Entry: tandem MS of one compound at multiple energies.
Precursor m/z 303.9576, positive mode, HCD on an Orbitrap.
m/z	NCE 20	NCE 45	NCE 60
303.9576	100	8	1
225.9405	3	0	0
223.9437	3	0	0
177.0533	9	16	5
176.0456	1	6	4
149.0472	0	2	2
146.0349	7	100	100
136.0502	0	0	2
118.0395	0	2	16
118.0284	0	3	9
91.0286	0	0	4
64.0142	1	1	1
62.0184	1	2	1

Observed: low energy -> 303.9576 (C8H7IN3O2+) base peak; high energy -> 146.0349 (C7H4N3O+) base peak.
Which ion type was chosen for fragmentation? [M+H]+
Fragment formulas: 177.0533 C8H7N3O2+; 146.0349 C7H4N3O+; 118.0395 C6H4N3+
What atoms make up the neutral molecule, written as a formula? C8H6IN3O2
Compound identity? METHYL 3-IODO-1H-PYRAZOLO[3,4-B]PYRIDINE-5-CARBOXYLATE
Output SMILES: c12ncc(C(=O)OC)cc1c(I)[nH]n2
